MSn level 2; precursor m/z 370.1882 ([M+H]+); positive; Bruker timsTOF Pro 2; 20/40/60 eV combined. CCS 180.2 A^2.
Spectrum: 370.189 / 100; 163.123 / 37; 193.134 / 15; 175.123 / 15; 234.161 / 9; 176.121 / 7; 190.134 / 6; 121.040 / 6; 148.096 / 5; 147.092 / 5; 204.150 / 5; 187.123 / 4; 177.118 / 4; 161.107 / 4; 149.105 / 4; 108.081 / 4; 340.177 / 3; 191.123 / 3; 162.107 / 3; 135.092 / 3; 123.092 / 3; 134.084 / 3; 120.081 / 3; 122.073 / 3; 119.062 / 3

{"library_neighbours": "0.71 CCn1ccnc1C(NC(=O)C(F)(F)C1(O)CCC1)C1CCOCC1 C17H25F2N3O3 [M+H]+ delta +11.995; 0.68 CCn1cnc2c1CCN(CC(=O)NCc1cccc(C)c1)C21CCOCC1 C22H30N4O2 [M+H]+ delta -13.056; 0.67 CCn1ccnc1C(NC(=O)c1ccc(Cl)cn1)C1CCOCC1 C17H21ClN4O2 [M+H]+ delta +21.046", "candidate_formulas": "C19H23N5O3 (+2.3 ppm), C17H33Cl2NO3 (-7.7 ppm), C16H24F5N3O (-8.2 ppm); 50 CHNOPSFCl formulas within 10 ppm", "formula": "C19H23N5O3", "fragments": "234.161 C13H20N3O+; 193.134 C11H17N2O+; 190.134 C11H16N3+; 176.121 C10H14N3+; 175.123 C11H15N2+; 163.123 C10H15N2+; 147.092 C9H11N2+; 121.040 C6H5N2O+", "smiles": "CCn1cnc2c1CCN(Cc1nc(-c3ccoc3)no1)C21CCOCC1"}
